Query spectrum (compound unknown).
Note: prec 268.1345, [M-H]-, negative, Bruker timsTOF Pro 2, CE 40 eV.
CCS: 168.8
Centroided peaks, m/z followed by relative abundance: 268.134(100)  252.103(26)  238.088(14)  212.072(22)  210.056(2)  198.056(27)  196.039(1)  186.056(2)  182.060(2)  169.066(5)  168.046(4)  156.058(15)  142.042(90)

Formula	C17H19NO2
Smiles	CC1CCN(C(=O)c2cccc3cc(O)ccc23)C1C
Name	5-(2,3-dimethylpyrrolidine-1-carbonyl)naphthalen-2-ol
